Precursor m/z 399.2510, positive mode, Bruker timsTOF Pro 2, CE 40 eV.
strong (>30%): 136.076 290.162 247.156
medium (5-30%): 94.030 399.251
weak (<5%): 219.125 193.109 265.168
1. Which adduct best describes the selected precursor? [M+H]+
2. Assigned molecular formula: C21H30N6O2
3. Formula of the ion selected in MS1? C21H31N6O2+
4. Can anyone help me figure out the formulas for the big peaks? 290.162 C14H20N5O2+, 247.156 C13H19N4O+, 219.125 C11H15N4O+, 136.076 C8H10NO+, 94.030 C5H4NO+
5. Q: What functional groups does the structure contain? amide, piperidine, morpholine, pyrimidine
6. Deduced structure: CC(C)n1cccc1C(=O)NC1CCCN(c2cc(N3CCOCC3)ncn2)C1
